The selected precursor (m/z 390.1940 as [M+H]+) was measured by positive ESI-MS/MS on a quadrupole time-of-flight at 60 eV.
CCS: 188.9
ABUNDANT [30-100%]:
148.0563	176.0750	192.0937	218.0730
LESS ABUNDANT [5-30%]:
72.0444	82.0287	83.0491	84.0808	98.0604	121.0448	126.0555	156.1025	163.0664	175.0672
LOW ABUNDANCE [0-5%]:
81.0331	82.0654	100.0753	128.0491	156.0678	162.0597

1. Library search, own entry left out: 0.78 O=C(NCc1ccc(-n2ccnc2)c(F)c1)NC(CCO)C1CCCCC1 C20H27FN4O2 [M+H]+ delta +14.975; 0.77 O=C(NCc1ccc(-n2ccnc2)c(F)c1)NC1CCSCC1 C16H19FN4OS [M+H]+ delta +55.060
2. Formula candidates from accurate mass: C19H24FN5O3 (+1.0 ppm), C18H31NO6S (-1.2 ppm), C14H33ClN3O5P (+5.4 ppm), C19H27ClF3N3 (+5.6 ppm); 75 CHNOPSFCl formulas within 10 ppm
3. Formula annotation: C19H24FN5O3
4. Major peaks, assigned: 218.0730 C11H9FN3O+, 192.0937 C10H11FN3+, 176.0750 C10H9FN2+, 175.0672 C10H8FN2+, 98.0604 C5H8NO+
5. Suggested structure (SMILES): CN(C)C(=O)C1CCC(CNC(=O)NCc2ccc(-n3ccnc3)c(F)c2)O1
